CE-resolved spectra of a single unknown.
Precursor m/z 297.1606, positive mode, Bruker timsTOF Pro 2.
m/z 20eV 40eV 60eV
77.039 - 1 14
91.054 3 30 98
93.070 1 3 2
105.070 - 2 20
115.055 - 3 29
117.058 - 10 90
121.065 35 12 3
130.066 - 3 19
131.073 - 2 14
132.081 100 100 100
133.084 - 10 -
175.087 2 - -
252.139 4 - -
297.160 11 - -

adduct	[M+H]+
fragments	132.081 C9H10N+, 131.073 C9H9N+, 130.066 C9H8N+, 121.065 C8H9O+, 117.058 C8H7N+, 115.055 C9H7+, 105.070 C8H9+, 91.054 C7H7+
formula	C18H20N2O2
smiles	COc1ccccc1CNC(=O)CN1CCc2ccccc21
